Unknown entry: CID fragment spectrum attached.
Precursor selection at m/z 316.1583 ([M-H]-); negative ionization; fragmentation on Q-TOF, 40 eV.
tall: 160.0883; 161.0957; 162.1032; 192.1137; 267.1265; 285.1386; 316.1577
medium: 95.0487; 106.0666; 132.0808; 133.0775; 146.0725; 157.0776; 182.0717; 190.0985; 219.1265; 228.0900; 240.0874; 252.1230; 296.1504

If [M-H]- is correct, the neutral compound is 316.1583 + 1.0073 = 317.1656 Da.
Entry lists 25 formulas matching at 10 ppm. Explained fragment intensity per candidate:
C16H20FN5O +1.2 ppm, 100%
C13H21F2N5O2 -2.4 ppm, 91%
C15H24FNO5 +5.4 ppm, 91%
C13H21F2N5O2 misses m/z 252.1230; C16H20FN5O gets it as C14H14N5-.
The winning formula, C16H20FN5O, shows a +1.2 ppm deviation and RDBE 9.
Fragment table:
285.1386 C15H16FN5-, loss of CH3O
267.1265 C15H15N4O-, loss of CH4FN
252.1230 C14H14N5-, loss of C2H5FO
192.1137 C10H14N3O-, loss of C6H5FN2
162.1032 C9H12N3-, loss of C7H7FN2O
160.0883 C9H10N3-, loss of C7H9FN2O
157.0776 C10H9N2-, loss of C6H10FN3O
146.0725 C8H8N3-, loss of C8H11FN2O
106.0666 C7H8N-, loss of C9H11FN4O
Give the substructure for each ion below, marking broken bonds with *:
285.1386 *Cc1n[nH]c(C2CN(c3ncccc3F)CC2C2CC2)n1
252.1230 *c1n[nH]c(C2CN(c3ncccc3*)CC2C2CC2)n1
106.0666 *C1CN(*)CC1C1CC1
Answer: 2-[(3R,4R)-3-cyclopropyl-4-[3-(methoxymethyl)-1H-1,2,4-triazol-5-yl]pyrrolidin-1-yl]-3-fluoropyridine; C16H20FN5O; COCc1n[nH]c(C2CN(c3ncccc3F)CC2C2CC2)n1
